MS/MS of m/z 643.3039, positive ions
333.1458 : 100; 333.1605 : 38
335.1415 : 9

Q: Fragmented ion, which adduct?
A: [2M+Na]+
Q: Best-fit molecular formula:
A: C15H23ClN4O
Q: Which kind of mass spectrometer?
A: Bruker timsTOF Pro 2
Q: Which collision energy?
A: 20/40 eV combined
Q: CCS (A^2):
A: 257.6
